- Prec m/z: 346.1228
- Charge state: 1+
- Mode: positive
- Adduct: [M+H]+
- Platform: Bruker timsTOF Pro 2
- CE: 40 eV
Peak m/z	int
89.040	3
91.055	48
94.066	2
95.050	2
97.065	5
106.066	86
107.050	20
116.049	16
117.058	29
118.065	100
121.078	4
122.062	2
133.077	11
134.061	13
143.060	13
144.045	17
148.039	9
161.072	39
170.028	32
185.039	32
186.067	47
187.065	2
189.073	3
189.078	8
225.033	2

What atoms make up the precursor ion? C17H20N3O3S+. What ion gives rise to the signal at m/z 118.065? C8H8N+. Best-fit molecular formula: C17H19N3O3S. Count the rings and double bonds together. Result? 10. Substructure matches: sulfonamide; urea; benzene ring. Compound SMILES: NS(=O)(=O)c1ccc(CNC(=O)N2CCC2c2ccccc2)cc1.
